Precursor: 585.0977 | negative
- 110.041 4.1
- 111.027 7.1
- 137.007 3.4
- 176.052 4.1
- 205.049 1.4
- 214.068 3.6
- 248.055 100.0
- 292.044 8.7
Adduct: [2M-H]-
Formula: C14H12FNO3S
Smiles: O=C(CCc1cccs1)Nc1ccc(F)c(C(=O)O)c1
Instrument: Bruker timsTOF Pro 2
Collision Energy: 40 eV
Ccs: 232.2
